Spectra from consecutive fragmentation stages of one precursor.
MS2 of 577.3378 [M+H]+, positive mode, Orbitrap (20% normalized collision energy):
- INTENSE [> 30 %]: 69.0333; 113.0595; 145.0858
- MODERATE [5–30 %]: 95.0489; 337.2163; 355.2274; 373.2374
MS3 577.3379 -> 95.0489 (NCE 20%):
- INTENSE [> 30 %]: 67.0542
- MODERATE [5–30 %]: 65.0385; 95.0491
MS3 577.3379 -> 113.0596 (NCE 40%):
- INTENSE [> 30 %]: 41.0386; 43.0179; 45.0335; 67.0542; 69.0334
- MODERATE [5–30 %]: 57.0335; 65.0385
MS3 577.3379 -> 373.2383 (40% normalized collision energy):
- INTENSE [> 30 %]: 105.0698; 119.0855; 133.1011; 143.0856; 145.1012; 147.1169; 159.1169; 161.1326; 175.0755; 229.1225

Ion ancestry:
C32H49O9+ -(C26H42O8)-> C6H7O+
C32H49O9+ -(C26H40O7)-> C6H9O2+
C32H49O9+ -(C9H16O5)-> C23H33O4+
Formula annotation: C32H48O9. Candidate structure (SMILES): COC1CC(OC2CCC3(C)C(CCC4C3CCC3(C)C(C5=CC(=O)OC5)C(OC(C)=O)CC43O)C2)OC(C)C1O. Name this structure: Oleandrin.
